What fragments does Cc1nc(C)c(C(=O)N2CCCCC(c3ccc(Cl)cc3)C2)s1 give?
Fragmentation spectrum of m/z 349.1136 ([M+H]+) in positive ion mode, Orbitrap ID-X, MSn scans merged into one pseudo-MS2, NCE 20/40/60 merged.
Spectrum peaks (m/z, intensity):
Dominant (> 30 %) at m/z 349.113 [C18H22ClN2OS+] 125.015 [C7H6Cl+] 140.016 [C6H6NOS+].
Intermediate (5–30 %) at m/z 70.995 89.038 [C7H5+] 112.021 [C5H6NS+] 42.034 [C2H4N+] 115.054 [C9H7+] 151.031 [C9H8Cl+] 58.995 116.062 [C9H8+] 99.000.
